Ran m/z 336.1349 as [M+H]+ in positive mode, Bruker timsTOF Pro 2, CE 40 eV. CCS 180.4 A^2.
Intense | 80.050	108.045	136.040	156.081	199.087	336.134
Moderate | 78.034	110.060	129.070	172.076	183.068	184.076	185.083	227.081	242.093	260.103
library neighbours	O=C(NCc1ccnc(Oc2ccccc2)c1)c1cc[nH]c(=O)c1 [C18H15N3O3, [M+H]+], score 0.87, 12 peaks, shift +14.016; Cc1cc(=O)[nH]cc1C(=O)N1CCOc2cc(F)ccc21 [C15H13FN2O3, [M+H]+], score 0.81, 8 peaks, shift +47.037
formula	C19H17N3O3
fragments	199.087 C12H11N2O+; 136.040 C7H6NO2+; 108.045 C6H6NO+
groups	amide, benzene ring, pyridine
smiles	c1c(CNC(=O)c2ccn(C)c(=O)c2)ccnc1Oc1ccccc1
